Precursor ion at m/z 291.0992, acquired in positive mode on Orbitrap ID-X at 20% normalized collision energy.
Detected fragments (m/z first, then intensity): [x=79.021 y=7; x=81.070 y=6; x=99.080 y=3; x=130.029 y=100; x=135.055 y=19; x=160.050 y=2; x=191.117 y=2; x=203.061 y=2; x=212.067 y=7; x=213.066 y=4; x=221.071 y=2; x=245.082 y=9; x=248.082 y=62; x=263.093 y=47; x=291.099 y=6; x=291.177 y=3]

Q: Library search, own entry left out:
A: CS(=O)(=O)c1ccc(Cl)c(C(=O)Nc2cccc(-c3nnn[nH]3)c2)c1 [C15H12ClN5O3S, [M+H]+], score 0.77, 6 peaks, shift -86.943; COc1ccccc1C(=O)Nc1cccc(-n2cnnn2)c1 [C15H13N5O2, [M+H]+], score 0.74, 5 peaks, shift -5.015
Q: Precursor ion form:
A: [M+H]+
Q: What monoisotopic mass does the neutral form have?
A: 290.0916
Q: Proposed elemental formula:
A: C15H10N6O
Q: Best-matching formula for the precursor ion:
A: C15H11N6O+
Q: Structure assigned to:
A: 3-Cyano-N-[3-(1H-tetrazol-5-yl)-phenyl]-benzamide
Q: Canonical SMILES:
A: N#Cc1cccc(C(=O)Nc2cccc(-c3nn[nH]n3)c2)c1
